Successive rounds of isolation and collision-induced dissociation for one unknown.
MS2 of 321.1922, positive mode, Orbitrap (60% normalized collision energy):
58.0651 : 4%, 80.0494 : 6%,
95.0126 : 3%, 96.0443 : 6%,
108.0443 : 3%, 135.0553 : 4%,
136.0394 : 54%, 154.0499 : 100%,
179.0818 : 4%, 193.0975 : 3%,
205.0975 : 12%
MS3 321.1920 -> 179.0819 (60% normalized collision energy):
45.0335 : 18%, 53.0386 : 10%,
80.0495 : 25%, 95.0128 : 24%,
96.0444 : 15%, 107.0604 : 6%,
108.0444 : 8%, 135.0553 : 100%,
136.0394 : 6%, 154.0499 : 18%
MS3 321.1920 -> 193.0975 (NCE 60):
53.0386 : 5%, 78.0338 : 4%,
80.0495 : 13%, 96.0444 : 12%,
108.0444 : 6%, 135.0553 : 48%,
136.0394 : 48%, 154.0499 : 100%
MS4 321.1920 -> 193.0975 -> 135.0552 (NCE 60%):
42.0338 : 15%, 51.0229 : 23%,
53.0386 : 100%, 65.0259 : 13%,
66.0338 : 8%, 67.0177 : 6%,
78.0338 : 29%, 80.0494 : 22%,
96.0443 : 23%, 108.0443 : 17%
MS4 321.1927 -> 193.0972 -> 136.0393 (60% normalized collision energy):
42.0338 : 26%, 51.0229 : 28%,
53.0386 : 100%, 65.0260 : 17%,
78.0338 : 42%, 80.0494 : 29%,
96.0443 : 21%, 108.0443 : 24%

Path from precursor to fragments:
C16H25N4O3+ -(C7H14N2O)-> C9H11N2O2+
C16H25N4O3+ -(C6H12N2O)-> C10H13N2O2+ -(C3H6O)-> C7H7N2O+
C16H25N4O3+ -(C6H12N2O)-> C10H13N2O2+ -(C3H7N)-> C7H6NO2+
Q: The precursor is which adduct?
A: [M+H]+
Q: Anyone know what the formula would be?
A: C16H24N4O3
Q: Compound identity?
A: N-ethyl-2-[4-(1-methyl-2-oxo-1,2-dihydropyridine-3-carbonyl)-1,4-diazepan-1-yl]acetamide
Q: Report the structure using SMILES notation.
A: CCNC(=O)CN1CCCN(C(=O)c2cccn(C)c2=O)CC1
